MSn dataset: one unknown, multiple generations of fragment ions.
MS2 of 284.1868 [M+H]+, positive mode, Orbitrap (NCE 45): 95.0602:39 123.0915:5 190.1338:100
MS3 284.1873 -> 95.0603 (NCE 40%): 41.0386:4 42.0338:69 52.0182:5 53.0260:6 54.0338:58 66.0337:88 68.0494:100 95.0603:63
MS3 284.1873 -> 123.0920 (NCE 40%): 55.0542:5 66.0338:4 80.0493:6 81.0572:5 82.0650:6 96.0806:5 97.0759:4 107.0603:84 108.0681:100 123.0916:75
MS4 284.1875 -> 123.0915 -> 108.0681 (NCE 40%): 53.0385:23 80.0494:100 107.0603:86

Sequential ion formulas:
C16H22N5+ -(C11H15N3)-> C5H7N2+
1. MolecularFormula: C16H21N5
2. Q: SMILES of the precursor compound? C1CC1c1nc2c(c(N(C)Cc3cn[nH]c3C)n1)CCC2
